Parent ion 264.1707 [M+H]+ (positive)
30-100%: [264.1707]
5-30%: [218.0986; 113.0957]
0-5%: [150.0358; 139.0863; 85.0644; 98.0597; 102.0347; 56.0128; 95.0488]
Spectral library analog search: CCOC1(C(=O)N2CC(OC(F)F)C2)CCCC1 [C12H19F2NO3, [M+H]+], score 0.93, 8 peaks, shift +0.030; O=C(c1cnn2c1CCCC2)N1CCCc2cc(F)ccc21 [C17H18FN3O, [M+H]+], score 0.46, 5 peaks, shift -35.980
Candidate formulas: C14H21N3O2 (+0.2 ppm), C7H21N9S (-2.4 ppm), C9H22ClN7 (+3.4 ppm), C11H22FN3O3 (-4.2 ppm)
Suggest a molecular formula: C14H21N3O2
Q: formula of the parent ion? C14H22N3O2+
Fragment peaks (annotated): 113.0957 C7H13O+
Tentative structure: CCc1cc(N2CCCC(CCC(=O)O)C2)ncn1
Instrument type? Orbitrap ID-X
Which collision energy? 20% (normalized)
